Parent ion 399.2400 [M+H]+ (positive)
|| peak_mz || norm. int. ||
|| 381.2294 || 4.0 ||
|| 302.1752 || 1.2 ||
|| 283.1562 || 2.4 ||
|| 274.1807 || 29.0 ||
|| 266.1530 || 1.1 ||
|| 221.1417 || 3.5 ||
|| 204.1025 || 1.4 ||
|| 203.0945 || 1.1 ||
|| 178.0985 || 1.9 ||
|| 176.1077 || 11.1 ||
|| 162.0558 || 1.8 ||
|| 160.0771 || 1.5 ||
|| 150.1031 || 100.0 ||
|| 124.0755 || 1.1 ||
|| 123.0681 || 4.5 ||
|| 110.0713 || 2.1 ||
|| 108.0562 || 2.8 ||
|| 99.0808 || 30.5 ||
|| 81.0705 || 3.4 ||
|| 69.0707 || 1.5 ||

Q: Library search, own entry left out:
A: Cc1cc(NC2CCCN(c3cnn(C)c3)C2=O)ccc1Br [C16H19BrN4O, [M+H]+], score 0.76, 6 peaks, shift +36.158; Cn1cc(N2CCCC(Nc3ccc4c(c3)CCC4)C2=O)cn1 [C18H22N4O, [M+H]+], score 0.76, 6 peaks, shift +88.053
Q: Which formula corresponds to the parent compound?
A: C22H30N4O3
Q: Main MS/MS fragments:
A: 274.1807 C17H24NO2+, 150.1031 C8H12N3+, 99.0808 C6H11O+
Q: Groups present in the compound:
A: lactam, aniline nitrogen, benzene ring, pyrazole
Q: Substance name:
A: 1-(1-methyl-1H-pyrazol-4-yl)-3-({4-methyl-3-[(oxan-4-yl)methoxy]phenyl}amino)piperidin-2-one
Q: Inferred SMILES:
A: Cc1ccc(NC2CCCN(c3cnn(C)c3)C2=O)cc1OCC1CCOCC1
Q: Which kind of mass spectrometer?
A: Bruker timsTOF Pro 2
Q: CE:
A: 40 eV
Q: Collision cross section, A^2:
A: 205.3
